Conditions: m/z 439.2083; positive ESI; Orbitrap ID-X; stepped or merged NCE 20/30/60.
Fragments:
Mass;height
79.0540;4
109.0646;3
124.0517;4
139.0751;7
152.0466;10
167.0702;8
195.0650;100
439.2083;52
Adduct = [M+H]+
Neutral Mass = 438.2016
Precursor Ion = C22H27N6O4+
Fragments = 195.0650 C10H11O4+; 167.0702 C9H11O3+; 139.0751 C8H11O2+
Formula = C22H26N6O4
Rdbe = 13
Smiles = COc1cc(C(=O)N2CC3CN(c4ncnc5c4ncn5C)CC3C2)cc(OC)c1OC
